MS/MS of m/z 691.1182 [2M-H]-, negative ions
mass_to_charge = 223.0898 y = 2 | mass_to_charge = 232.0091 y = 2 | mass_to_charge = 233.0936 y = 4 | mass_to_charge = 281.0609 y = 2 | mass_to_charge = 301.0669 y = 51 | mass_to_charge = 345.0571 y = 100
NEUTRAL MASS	346.0635
FORMULA	C13H15FN2O6S
FRAGMENTS	233.0936 C12H13N2O3-
SMILES	CS(=O)(=O)Nc1cc(C(=O)N2CCOCC2C(=O)O)ccc1F
INSTRUMENT	Bruker timsTOF Pro 2
COLLISION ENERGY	40 eV
CCS	236.6
